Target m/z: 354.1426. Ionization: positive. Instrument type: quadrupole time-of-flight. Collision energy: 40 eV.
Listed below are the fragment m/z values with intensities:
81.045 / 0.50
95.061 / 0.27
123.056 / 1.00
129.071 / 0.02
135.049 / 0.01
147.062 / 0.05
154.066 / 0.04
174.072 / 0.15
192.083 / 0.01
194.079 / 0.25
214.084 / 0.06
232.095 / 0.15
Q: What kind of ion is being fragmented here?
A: [M+H]+
Q: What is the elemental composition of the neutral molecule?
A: C17H18F3N3O2
Q: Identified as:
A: 1-{4-hydroxy-2-[2-(trifluoromethyl)phenyl]pyrrolidin-1-yl}-3-(1H-imidazol-4-yl)propan-1-one
Q: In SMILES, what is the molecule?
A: O=C(CCc1c[nH]cn1)N1CC(O)CC1c1ccccc1C(F)(F)F
